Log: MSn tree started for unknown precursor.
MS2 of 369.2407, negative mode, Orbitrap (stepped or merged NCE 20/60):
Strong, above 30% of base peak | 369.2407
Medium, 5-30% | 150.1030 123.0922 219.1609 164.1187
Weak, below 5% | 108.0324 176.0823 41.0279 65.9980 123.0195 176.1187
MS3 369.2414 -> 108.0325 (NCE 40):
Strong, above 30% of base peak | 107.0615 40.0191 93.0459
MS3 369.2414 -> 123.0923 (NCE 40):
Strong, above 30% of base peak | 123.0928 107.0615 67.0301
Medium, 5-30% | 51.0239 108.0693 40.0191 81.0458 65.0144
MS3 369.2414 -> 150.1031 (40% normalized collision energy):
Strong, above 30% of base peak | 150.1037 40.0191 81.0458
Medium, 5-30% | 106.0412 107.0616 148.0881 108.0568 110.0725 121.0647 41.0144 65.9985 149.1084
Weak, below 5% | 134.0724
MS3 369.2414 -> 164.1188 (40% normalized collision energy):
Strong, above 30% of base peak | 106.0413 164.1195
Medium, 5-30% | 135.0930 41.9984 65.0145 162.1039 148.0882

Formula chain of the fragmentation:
C20H29N6O- -(C13H18N4O)-> C7H11N2-
C20H29N6O- -(C12H17N3O)-> C8H12N3-
C20H29N6O- -(C11H15N3O)-> C9H14N3-
Adduct: [M-H]-
Formula: C20H30N6O
Smiles: Cc1cc(N2CCN(C(=O)c3cn[nH]c3C(C)(C)C)CC2)nc(C(C)C)n1
Name: 4-[4-(3-tert-butyl-1H-pyrazole-4-carbonyl)piperazin-1-yl]-6-methyl-2-(propan-2-yl)pyrimidine
